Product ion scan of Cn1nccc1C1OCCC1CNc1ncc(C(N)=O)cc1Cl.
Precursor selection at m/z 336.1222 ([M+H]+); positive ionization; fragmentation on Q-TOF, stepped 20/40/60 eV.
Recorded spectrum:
<pre>
153.1031 = 100
184.0281 = 50
167.0015 = 15
319.0959 = 10
123.0920 = 10
336.1222 = 9
165.1030 = 8
111.9952 = 8
122.0842 = 8
139.0065 = 7
135.0925 = 6
95.0623 = 5
121.0768 = 4
94.0655 = 4
155.0015 = 4
</pre>
Ion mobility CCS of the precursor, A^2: 164.7
